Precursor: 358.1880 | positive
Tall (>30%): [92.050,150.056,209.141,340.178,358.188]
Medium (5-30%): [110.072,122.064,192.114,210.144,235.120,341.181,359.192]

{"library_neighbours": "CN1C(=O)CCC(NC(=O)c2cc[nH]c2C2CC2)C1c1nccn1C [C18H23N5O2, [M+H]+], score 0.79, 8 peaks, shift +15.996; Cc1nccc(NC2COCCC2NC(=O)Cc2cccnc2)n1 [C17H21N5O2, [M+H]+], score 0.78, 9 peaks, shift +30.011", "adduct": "[M+H]+", "candidate_formulas": "C18H23N5O3 (+1.8 ppm), C17H27NO7 (+5.5 ppm), C13H29F2N5S2 (-7.1 ppm), C16H30F3NS2 (+9.9 ppm); 46 CHNOPSFCl formulas within 10 ppm", "formula": "C18H23N5O3", "fragments": "340.178 C18H22N5O2+; 209.141 C10H17N4O+; 192.114 C10H14N3O+; 150.056 C8H8NO2+; 92.050 C6H6N+", "neutral_losses": "H2O (water) to 340.178", "smiles": "COc1cccnc1CC(=O)NC1CCOCC1Nc1ccnc(C)n1", "instrument": "Bruker timsTOF Pro 2", "collision_energy": "20/40/60 eV combined", "ccs": "189.1"}
